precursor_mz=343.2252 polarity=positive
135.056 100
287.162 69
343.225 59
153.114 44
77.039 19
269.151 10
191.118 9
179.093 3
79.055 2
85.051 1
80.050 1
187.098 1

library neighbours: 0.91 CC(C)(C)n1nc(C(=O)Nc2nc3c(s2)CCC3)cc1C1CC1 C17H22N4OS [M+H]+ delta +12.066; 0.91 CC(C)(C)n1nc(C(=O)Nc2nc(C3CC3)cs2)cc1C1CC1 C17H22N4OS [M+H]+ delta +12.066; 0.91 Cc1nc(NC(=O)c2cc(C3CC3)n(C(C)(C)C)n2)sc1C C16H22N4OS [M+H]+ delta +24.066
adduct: [M+H]+
formula: C18H26N6O
groups: amide; pyrazole
name: 1-tert-butyl-N-(5-cyclopentyl-4H-1,2,4-triazol-3-yl)-5-cyclopropyl-1H-pyrazole-3-carboxamide
smiles: CC(C)(C)n1nc(C(=O)Nc2nnc(C3CCCC3)[nH]2)cc1C1CC1
instrument: Bruker timsTOF Pro 2
collision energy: stepped 20/40/60 eV
ccs: 195.5
